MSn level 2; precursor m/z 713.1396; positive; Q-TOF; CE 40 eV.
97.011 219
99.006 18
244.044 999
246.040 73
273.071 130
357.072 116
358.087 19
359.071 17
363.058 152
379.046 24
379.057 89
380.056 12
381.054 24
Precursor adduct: [2M+H]+. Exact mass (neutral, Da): 356.0653. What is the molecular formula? C18H16N2O2S2. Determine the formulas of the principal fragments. 244.044 C13H10NO2S+; 97.011 C5H5S+. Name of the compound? N1,N3-bis[(thiophen-2-yl)methyl]benzene-1,3-dicarboxamide. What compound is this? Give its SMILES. O=C(NCc1cccs1)c1cccc(C(=O)NCc2cccs2)c1.
